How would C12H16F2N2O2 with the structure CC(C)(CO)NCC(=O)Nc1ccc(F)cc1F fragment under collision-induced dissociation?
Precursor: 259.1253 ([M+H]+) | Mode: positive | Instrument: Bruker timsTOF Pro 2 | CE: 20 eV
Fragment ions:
<mz_array>187.068 259.125 130.047 102.092 73.065</mz_array>
<intensity_array>1.00 0.19 0.18 0.08 0.04</intensity_array>
Collision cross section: 158.4
